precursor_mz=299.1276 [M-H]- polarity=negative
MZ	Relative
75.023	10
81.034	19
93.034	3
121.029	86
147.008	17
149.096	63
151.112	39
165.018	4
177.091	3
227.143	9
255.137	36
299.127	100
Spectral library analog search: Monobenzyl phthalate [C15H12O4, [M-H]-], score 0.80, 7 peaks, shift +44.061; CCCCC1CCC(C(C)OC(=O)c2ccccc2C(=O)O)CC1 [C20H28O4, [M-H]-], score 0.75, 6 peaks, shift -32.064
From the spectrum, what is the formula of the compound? C18H20O4
Precursor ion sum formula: C18H19O4-
Top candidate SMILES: c1ccc(C(=O)O)c(C(=O)OC2CC3CC2C2CCCC32)c1
Instrument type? Orbitrap ID-X
CE: stepped or merged NCE 20/30/60
